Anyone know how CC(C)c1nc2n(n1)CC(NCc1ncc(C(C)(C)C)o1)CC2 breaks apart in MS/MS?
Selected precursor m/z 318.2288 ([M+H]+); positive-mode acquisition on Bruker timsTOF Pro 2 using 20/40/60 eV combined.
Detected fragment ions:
Dominant (30-100%) at m/z 96.081 [C6H10N+]; 318.229 [C17H28N5O+].
Intermediate (5-30%) at m/z 81.058 [C5H7N+]; 94.066 [C6H8N+]; 126.092 [C7H12NO+]; 138.093 [C8H12NO+]; 164.119 [C9H14N3+]; 193.145 [C10H17N4+].
CCS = 188.4
